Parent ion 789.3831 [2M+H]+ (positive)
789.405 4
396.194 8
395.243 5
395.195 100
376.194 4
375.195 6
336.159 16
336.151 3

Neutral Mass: 394.1868
Formula: C21H25F3N2O2
Instrument: Bruker timsTOF Pro 2
Collision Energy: 20/40/60 eV combined
Ccs: 262.4
